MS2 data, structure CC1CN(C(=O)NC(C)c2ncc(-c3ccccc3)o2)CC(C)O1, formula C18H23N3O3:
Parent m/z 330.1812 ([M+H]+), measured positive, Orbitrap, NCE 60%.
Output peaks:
tall, 30-100% | 55.0176 [C3H3O+],117.0696,172.0756 [C11H10NO+]
medium, 5-30% | 56.0128 [C2H2NO+],91.0539,98.0961 [C6H12N+],115.0539,116.1071 [C6H14NO+]
